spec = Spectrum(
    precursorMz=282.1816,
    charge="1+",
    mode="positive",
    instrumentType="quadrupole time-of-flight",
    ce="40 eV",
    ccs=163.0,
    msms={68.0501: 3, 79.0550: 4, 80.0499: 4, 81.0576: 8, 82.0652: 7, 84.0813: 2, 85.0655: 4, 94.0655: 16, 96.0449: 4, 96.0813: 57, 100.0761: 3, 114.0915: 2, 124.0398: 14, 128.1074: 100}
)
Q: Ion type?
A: [M+H]+
Q: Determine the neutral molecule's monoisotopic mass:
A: 281.1739
Q: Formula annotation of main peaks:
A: 128.1074 C7H14NO+; 124.0398 C6H6NO2+; 96.0813 C6H10N+; 94.0655 C6H8N+; 85.0655 C5H9O+; 82.0652 C5H8N+; 81.0576 C5H7N+; 79.0550 C6H7+
Q: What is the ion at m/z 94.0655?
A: C6H8N+
Q: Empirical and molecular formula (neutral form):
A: C14H23N3O3
Q: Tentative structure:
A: COC1CC(CN(C)C(=O)Cc2cc(C)on2)N(C)C1
